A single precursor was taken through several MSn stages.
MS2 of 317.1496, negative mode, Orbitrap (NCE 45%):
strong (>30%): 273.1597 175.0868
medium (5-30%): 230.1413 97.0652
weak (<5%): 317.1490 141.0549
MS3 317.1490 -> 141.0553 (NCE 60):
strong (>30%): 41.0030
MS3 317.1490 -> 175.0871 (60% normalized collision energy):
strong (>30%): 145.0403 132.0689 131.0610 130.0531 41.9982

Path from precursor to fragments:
C17H21N2O4- -(C10H12N2O)-> C7H9O3-
C17H21N2O4- -(C7H10O3)-> C10H11N2O-
{"adduct": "[M-H]-", "formula": "C17H22N2O4", "smiles": "c12cc(NC(=O)CC(C)(C)CC(=O)O)ccc1N(C(C)=O)CC2"}
